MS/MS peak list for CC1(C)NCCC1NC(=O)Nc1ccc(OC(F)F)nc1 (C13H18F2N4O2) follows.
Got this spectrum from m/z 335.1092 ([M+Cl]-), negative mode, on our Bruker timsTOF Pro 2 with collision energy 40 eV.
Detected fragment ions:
# high
159.0377 [C6H5F2N2O-]
# mid
108.0335 139.0317 [C6H4FN2O-]
# low
119.0250 [C6H3N2O-]
Collision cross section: 256.7
